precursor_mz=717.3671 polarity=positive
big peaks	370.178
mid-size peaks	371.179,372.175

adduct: [2M+Na]+
formula: C15H29N3O4S
instrument: Bruker timsTOF Pro 2
collision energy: 20 eV
ccs: 264.3
